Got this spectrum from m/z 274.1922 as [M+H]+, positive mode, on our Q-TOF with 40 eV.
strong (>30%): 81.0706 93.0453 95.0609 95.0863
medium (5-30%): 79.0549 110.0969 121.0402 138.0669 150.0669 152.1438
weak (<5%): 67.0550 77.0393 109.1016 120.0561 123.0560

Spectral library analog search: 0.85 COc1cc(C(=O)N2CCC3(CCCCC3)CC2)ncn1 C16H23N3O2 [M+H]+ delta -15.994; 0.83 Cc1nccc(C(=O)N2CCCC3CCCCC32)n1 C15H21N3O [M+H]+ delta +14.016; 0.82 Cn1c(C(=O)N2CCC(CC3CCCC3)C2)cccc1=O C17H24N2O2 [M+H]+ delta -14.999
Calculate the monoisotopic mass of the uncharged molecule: 273.1841
Formula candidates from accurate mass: C16H23N3O (+3.0 ppm), C14H28NO2P (-3.1 ppm), C15H28ClNO (-3.7 ppm), C13H27N3OS (-9.4 ppm); 7 CHNOPSFCl formulas within 10 ppm
Elemental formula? C16H23N3O
2D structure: Cc1nccc(C(=O)N2CCC(C)C3CCCCC32)n1
Title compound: 4-methyl-1-(2-methylpyrimidine-4-carbonyl)-decahydroquinoline
